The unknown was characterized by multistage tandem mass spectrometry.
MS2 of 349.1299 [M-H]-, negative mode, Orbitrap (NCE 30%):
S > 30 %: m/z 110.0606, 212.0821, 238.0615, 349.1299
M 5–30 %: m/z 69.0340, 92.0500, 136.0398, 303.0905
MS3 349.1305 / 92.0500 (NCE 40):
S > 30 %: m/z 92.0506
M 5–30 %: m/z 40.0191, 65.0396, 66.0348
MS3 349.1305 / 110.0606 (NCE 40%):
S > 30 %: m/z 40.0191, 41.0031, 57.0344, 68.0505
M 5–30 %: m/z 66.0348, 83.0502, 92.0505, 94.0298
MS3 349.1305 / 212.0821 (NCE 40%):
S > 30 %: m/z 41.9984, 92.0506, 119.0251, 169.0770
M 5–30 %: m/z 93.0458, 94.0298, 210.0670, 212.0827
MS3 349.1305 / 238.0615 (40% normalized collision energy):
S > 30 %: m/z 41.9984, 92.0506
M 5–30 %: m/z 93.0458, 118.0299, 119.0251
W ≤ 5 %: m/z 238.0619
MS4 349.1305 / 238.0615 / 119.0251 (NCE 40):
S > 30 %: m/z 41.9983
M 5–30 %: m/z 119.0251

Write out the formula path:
C19H17N4O3-, minus C13H11N3O3 gives C6H6N-
C19H17N4O3-, minus C13H9N3O2 gives C6H8NO-
C19H17N4O3-, minus C7H7NO2 gives C12H10N3O-
C19H17N4O3-, minus C6H9NO gives C13H8N3O2-, minus C7H5NO gives C6H3N2O-
1. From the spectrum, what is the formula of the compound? C19H18N4O3
2. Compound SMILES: Cc1noc(C)c1CC(=O)Nc1cccc(C(=O)Nc2ccccn2)c1
